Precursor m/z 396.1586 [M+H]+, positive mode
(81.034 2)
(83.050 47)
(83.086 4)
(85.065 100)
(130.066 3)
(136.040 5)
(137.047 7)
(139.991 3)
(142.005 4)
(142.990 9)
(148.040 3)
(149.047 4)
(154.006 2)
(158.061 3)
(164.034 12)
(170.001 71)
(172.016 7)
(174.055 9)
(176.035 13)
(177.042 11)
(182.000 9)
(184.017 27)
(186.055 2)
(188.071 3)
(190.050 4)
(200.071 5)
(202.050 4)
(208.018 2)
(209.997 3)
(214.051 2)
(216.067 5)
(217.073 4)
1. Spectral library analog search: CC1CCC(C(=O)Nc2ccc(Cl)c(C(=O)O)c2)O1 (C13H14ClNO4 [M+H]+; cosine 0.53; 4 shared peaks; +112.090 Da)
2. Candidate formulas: C20H26ClNO5 (+3.5 ppm), C15H23F6NO4 (-4.6 ppm), C18H25ClF3NO3 (+9.7 ppm), C13H29ClF2N3O4P (-9.9 ppm); 116 CHNOPSFCl formulas within 10 ppm
3. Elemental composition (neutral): C20H26ClNO5
4. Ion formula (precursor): C20H27ClNO5+
5. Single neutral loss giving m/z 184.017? C12H20O3
6. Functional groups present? amide; methoxy; benzene ring; aryl chloride
7. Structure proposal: COC(C(=O)N(c1cc2c(cc1Cl)OCO2)C1CCCCC1)C1CCOC1
8. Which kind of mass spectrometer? Bruker timsTOF Pro 2
9. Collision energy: 60 eV
